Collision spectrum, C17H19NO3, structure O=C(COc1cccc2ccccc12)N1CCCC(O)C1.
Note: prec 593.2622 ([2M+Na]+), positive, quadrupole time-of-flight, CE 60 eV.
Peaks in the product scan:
(80.0485 : 39) / (104.0626 : 349) / (105.0728 : 35) / (119.0515 : 58) / (120.0569 : 107) / (121.0657 : 161) / (122.0595 : 40) / (148.0745 : 81) / (157.0686 : 32) / (183.0475 : 999)
CCS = 235.2
